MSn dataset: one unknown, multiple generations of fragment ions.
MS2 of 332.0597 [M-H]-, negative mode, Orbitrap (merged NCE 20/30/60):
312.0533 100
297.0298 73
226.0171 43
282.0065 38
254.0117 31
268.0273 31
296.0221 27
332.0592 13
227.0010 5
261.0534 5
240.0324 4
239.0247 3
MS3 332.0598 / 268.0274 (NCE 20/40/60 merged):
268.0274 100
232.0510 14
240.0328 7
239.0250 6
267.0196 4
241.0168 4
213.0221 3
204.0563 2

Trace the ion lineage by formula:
C16H12ClFN3O2-, minus C2H5FO gives C14H7ClN3O-
Which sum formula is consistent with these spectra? C16H13ClFN3O2. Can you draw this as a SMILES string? COc1cc2ncnc(Nc3ccc(Cl)cc3F)c2cc1OC.
